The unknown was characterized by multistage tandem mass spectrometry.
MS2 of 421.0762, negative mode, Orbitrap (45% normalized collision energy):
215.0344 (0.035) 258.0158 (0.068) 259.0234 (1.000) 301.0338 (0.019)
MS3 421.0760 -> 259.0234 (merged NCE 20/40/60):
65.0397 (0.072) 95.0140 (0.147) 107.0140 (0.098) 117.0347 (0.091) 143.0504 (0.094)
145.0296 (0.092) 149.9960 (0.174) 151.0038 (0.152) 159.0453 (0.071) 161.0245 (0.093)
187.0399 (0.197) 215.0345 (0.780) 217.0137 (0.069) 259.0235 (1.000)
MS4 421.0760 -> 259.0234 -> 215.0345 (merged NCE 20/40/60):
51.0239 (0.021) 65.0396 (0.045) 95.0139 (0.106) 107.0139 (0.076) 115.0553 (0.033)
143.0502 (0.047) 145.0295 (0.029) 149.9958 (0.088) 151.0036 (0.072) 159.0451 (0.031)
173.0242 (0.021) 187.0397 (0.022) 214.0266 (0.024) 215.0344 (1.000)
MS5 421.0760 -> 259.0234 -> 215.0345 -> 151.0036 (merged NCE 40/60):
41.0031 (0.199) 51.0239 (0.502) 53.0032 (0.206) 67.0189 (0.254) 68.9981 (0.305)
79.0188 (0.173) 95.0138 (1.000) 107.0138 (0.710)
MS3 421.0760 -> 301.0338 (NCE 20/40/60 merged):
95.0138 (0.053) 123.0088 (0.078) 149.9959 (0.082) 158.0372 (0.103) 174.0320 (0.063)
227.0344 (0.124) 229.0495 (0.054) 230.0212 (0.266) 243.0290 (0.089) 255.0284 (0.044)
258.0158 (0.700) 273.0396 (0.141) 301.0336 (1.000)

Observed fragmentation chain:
C19H17O11- -(C6H10O5)-> C13H7O6- -(CO2)-> C12H7O4-
C19H17O11- -(C4H8O4)-> C15H9O7-
ADDUCT	[M-H]-
FORMULA	C19H18O11
SMILES	c12c(O)ccc(O)c1oc1cc(OC3OC(CO)C(O)C(O)C3O)cc(O)c1c2=O
